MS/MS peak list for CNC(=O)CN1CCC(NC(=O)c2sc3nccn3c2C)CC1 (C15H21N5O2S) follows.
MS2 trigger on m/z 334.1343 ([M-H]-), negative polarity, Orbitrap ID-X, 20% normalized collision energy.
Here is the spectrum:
41.9981	100
137.0177	84
196.1093	65
334.1355	22
139.0876	21
97.9941	3
